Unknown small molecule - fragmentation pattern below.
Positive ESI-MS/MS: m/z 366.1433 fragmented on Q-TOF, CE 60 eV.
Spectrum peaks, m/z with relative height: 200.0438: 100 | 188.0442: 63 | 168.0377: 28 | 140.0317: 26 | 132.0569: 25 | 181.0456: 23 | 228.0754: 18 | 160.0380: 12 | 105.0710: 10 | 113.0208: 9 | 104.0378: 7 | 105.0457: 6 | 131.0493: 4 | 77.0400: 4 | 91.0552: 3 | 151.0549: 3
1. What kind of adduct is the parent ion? [M+H]+
2. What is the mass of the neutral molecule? 365.1351
3. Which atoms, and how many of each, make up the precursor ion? C18H19F3N3O2+
4. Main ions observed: 228.0754 C10H9F3N3+; 200.0438 C8H5F3N3+; 188.0442 C7H5F3N3+; 131.0493 C9H7O+
5. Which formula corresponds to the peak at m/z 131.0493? C9H7O+
6. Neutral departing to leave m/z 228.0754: C8H10O2
7. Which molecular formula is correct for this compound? C18H18F3N3O2
8. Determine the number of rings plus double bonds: 10
9. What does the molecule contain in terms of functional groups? alcohol; benzene ring; pyridine; pyrazole; trifluoromethyl
10. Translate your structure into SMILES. Cc1cc(C)cc(OCC(O)Cn2nc(C(F)(F)F)c3cnccc32)c1
